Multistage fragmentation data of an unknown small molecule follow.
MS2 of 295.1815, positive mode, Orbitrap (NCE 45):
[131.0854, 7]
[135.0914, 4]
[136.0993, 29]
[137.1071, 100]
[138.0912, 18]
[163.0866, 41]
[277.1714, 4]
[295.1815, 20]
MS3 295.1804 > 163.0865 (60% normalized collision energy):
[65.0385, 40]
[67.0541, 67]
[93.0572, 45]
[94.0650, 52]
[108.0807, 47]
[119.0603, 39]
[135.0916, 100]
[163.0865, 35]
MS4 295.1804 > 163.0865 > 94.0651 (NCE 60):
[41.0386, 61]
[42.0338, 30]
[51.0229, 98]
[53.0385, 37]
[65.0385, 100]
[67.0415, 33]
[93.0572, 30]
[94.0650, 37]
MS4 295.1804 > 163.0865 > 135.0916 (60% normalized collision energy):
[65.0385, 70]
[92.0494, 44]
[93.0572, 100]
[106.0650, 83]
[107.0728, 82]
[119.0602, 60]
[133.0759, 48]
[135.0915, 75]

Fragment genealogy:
C19H23N2O+ -(C10H12)-> C9H11N2O+ -(CO)-> C8H11N2+
{"adduct": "[M+H]+", "formula": "C19H22N2O", "smiles": "c1(C)cc(C)nc(C)c1NC(=O)C1CC1c1ccccc1C"}
